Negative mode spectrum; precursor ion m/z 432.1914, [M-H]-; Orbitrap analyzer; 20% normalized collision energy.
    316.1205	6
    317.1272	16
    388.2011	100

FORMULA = C25H27N3O4
SMILES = CCC1(O)C(=O)OCc2c1cc1n(c2=O)Cc2c-1nc1ccccc1c2CCNC(C)C
NAME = Belotecan
